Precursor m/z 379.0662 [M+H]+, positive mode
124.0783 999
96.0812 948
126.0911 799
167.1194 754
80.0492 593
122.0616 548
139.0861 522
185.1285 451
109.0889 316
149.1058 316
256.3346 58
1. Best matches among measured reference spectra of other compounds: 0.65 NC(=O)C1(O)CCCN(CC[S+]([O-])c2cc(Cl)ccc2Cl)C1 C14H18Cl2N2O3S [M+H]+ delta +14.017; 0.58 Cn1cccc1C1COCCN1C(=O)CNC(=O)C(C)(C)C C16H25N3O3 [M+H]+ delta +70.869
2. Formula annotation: C15H20Cl2N2O3S
3. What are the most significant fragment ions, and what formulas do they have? 167.1194 C9H15N2O+, 126.0911 C7H12NO+, 122.0616 C7H8NO+, 96.0812 C6H10N+, 80.0492 C5H6N+
4. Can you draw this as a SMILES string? NC(=O)CC1(O)CCCN(CCS(=O)c2cc(Cl)ccc2Cl)C1
5. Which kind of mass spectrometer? Bruker timsTOF Pro 2
6. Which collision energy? 40 eV
7. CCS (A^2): 183.4
